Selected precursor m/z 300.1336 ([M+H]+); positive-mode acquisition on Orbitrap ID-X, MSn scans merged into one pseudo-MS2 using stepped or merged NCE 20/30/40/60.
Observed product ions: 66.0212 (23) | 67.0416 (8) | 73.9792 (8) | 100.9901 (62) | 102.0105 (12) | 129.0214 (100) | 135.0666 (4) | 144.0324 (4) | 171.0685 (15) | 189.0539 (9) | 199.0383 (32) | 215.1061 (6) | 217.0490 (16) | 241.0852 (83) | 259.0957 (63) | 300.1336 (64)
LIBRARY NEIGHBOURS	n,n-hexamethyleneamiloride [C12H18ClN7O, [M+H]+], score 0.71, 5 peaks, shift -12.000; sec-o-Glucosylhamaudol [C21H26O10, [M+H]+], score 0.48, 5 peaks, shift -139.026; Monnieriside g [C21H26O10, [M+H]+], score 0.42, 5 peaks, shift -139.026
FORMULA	C11H18ClN7O
FRAGMENTS	241.0852 C10H14ClN4O+; 215.1061 C9H16ClN4+; 199.0383 C7H8ClN4O+; 135.0666 C6H7N4+
CLASS	Diazines / Pyrazines
SMILES	Nc1nc(N(CC)C(C)C)c(Cl)nc1C(=O)N=C(N)N
NAME	EIPA
